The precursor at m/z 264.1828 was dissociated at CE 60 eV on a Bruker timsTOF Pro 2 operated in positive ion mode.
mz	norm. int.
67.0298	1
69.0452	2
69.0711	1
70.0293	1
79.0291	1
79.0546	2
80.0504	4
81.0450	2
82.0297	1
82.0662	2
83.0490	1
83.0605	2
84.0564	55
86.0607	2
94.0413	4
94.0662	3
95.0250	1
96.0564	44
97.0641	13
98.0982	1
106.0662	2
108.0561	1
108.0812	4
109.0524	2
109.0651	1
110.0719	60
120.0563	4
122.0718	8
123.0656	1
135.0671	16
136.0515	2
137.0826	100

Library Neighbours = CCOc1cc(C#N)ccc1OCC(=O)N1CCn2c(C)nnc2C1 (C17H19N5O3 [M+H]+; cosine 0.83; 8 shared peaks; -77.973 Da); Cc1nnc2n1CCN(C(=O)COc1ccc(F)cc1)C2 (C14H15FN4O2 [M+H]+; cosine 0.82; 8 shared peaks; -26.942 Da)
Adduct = [M+H]+
Formula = C13H21N5O
Precursor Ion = C13H22N5O+
Groups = amide, tertiary amine, prenyl
Smiles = CNC(=O)C1Cn2c(C)nnc2CN1CC=C(C)C
